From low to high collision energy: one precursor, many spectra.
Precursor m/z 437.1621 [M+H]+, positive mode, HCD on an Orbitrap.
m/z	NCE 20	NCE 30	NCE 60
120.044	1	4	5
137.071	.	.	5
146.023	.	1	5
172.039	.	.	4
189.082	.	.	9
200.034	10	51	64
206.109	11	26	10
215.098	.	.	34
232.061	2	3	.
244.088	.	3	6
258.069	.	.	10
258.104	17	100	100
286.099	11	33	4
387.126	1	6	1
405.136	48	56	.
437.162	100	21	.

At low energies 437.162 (C23H22FN4O4+) dominates the spectrum; 258.104 (C14H13FN3O+) does so at high energies.
1. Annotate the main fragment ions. 405.136 C22H18FN4O3+; 286.099 C15H13FN3O2+; 258.104 C14H13FN3O+; 215.098 C13H12FN2+; 206.109 C11H13FN3+; 200.034 C11H6NO3+
2. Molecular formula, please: C23H21FN4O4
3. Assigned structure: CCc1c(-c2ccc(F)cc2)nn2c1NC(=O)C2CC(=O)Nc1ccccc1C(=O)OC
